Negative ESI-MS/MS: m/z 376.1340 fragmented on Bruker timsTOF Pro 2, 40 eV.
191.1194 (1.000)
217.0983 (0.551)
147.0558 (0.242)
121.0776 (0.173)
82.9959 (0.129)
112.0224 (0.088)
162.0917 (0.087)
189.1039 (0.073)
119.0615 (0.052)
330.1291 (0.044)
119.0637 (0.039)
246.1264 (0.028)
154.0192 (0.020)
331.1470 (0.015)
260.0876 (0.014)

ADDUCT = [M+HCOO]-
CANDIDATE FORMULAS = C17H21N3O2S (+1.1 ppm), C13H24ClF2NO4 (-1.2 ppm), C9H25N5O4S2 (+3.0 ppm), C12H19F2N7S (-9.9 ppm); 53 CHNOPSFCl formulas within 10 ppm
FORMULA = C17H21N3O2S
FRAGMENTS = 217.0983 C12H13N2O2-; 191.1194 C11H15N2O-; 147.0558 C8H7N2O-
SMILES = CCCC(=O)Nc1cccc(CNC(=O)NCc2cccs2)c1
